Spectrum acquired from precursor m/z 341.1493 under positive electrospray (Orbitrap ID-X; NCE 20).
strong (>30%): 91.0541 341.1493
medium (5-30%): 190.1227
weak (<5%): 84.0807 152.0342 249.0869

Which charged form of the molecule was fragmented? [M+H]+
Q: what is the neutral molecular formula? C19H20N2O4
Propose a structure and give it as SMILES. O=C(O)c1cncc(C(=O)N2CCC(COCc3ccccc3)C2)c1
